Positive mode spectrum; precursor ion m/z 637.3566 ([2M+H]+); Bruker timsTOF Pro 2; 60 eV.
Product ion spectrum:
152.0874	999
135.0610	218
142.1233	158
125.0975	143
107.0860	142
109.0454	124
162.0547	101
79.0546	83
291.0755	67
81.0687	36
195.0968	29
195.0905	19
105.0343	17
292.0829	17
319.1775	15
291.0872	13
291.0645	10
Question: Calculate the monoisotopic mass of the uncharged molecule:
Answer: 318.1744
Question: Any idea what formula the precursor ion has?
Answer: C36H47F2N4O4+
Question: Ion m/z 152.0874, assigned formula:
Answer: C9H11FN+
Question: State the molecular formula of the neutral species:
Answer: C18H23FN2O2
Question: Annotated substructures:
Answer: urea, benzene ring, aryl fluoride
Question: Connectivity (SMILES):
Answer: C1(NC(=O)NC2CCCC3OCCC23)CC1c1cccc(F)c1
